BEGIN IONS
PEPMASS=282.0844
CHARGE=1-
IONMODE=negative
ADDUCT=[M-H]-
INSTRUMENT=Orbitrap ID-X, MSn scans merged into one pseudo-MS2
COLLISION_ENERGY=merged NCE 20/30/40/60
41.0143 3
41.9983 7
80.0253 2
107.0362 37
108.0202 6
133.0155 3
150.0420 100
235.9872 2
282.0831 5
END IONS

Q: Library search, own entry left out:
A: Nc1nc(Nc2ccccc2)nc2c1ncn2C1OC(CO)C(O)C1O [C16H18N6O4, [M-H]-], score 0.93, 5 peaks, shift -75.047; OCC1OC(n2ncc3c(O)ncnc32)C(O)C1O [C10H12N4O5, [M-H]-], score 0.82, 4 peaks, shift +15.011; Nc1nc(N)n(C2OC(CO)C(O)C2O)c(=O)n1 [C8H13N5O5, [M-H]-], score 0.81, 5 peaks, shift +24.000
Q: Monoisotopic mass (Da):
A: 283.0917
Q: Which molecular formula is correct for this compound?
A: C10H13N5O5
Q: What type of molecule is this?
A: Purine nucleosides
Q: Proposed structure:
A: Nc1[nH]c(=O)nc2c1ncn2C1OC(CO)C(O)C1O
Q: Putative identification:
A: isoguanosine
